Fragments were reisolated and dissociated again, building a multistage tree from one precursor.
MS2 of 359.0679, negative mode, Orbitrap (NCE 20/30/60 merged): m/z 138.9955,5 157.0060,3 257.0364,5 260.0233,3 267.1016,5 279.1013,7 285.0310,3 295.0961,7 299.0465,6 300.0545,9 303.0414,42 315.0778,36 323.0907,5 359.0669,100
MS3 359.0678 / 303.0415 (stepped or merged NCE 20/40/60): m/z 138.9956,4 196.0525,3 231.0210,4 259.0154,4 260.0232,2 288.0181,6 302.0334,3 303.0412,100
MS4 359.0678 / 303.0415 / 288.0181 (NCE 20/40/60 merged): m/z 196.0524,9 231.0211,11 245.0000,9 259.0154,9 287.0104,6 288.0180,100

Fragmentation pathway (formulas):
C19H16ClO5-, minus C3H4O gives C16H12ClO4-, minus CH3 gives C15H9ClO4-
- Fragmented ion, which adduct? [M-H]-
- Composition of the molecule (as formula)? C19H17ClO5
- Resolved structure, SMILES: CC=C(C)c1cc(O)c(C)c2c1Oc1cc(O)c(Cl)c(C)c1C(=O)O2
- Name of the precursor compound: 2-Chlorounguinol
- Which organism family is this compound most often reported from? Trichocomaceae
